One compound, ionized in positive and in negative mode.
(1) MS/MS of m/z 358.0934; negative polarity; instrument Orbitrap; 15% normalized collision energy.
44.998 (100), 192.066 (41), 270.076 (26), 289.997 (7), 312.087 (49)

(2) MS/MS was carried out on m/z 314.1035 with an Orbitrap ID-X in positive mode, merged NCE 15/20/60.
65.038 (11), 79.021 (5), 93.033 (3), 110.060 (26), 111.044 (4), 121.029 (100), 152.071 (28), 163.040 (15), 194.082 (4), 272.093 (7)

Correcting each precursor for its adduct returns 313.0952 from 358.0934 as [M+HCOO]-, 313.0962 from 314.1035 as [M+H]+.
1. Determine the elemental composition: C17H15NO5
2. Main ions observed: from the [M+H]+ precursor, 163.040 C9H7O3+; 152.071 C8H10NO2+; 121.029 C7H5O2+; 110.060 C6H8NO+; 65.038 C5H5+
3. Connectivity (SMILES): CC(=O)Nc1ccc(OC2(C)OC(=O)c3ccccc3O2)cc1
4. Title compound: Parcetasal
